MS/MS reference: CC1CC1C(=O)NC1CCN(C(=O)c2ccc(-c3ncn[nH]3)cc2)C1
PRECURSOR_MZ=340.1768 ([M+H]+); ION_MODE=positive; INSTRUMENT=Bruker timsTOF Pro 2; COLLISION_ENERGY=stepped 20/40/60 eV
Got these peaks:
<mz>340.177 259.132 258.136 172.051 151.124 144.056 117.045 90.034 83.049 70.065</mz>
<rel>244 47 185 999 34 486 174 78 33 30</rel>
